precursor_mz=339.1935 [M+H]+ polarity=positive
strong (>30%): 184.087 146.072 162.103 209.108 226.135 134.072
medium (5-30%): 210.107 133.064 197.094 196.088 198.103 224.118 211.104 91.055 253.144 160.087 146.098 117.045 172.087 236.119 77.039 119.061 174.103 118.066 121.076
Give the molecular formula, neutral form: C18H22N6O. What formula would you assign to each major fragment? 226.135 C14H16N3+; 209.108 C14H13N2+; 184.087 C11H10N3+; 162.103 C9H12N3+; 146.072 C8H8N3+. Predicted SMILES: COCc1n[nH]c(C2CN(c3nc(C)ccc3C#N)CC2C2CC2)n1. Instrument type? Bruker timsTOF Pro 2. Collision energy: 40 eV. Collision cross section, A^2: 183.8.
